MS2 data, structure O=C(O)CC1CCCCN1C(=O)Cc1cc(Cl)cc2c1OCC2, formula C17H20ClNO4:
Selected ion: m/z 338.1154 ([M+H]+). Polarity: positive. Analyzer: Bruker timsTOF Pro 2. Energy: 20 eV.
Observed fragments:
+++ (30-100%) | 144.1025	278.0950	320.1061	338.1166
++ (5-30%) | 84.0817	159.0592	167.0269
+ (0-5%) | 126.0922
